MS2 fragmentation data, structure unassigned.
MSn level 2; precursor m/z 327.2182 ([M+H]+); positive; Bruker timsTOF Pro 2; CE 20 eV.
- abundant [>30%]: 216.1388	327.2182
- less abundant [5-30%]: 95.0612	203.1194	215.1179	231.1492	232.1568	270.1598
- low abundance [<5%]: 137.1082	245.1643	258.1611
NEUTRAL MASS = 326.2107
PRECURSOR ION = C19H27N4O+
FORMULA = C19H26N4O
GROUPS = methoxy; secondary amine; tertiary amine; benzene ring; pyrrolidine; imidazole
SMILES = COc1cccc(C2C(NCc3nccn3C)CCN2C2CC2)c1
